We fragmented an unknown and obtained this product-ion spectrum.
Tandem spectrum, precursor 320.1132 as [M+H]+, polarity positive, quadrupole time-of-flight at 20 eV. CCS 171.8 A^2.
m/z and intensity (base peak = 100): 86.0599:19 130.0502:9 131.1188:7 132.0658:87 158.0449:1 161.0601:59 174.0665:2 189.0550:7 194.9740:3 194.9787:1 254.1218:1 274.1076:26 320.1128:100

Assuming [M+H]+, what neutral mass results? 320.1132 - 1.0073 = 319.1059 Da.
Formula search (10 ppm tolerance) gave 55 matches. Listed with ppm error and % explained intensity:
C16H17NO6 +1.1 ppm, 94%
C14H19F2NO3S +1.7 ppm, 91%
C10H18N5O5P +4.3 ppm, 94%
Candidate C16H17NO6 preferred (+1.1 ppm, RDBE 9); candidates such as C10H18N5O5P achieve the same coverage only with more heteroatom kinds.
Peak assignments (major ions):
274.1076 C15H16NO4+, loss of formic acid (or H2O + CO) (CH2O2)
189.0550 C11H9O3+, loss of C5H9NO3
161.0601 C10H9O2+, loss of C6H9NO4
132.0658 C5H10NO3+, loss of C11H8O3
130.0502 C5H8NO3+, loss of C11H10O3
86.0599 C4H8NO+, loss of C12H10O5
The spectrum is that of 4-[2-(6-methoxy-1-benzofuran-3-yl)acetyl]morpholine-2-carboxylic acid, C16H17NO6, SMILES COc1ccc2c(CC(=O)N3CCOC(C(=O)O)C3)coc2c1.
Can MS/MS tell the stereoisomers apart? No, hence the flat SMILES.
